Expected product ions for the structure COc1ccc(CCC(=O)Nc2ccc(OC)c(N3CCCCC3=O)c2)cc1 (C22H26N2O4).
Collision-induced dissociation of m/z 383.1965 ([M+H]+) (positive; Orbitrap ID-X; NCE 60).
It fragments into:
121.064 100 C8H9O+
122.060 2 C7H8NO+
135.055 2 C7H7N2O+
135.080 3 C9H11O+
145.052 3 C9H7NO+
145.076 3 C9H9N2+
160.075 7 C10H10NO+
162.078 3 C9H10N2O+
162.115 2 C10H14N2+
175.086 2 C10H11N2O+
177.102 5 C10H13N2O+
178.110 4 C10H14N2O+
189.102 2 C11H13N2O+
203.118 5 C12H15N2O+
206.105 4 C11H14N2O2+
221.128 5 C12H17N2O2+
